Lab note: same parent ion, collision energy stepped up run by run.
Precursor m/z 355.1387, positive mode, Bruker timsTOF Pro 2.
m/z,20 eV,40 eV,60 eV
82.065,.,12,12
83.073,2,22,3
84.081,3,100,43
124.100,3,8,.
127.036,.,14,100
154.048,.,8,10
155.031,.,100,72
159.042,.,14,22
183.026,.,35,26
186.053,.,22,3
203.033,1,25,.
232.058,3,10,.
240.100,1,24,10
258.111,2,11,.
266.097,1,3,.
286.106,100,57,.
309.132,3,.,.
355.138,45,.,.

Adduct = [M+H]+
Fragments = 286.106 C14H15F3NO2+, 258.111 C13H15F3NO+, 240.100 C13H13F3N+, 232.058 C10H9F3NO2+, 203.033 C9H6F3O2+, 186.053 C9H7F3N+, 183.026 C9H5F2O2+, 159.042 C8H6F3+
Formula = C16H17F3N4O2
Smiles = O=C(O)C(c1ccccc1C(F)(F)F)N1CCCC(n2ccnn2)C1
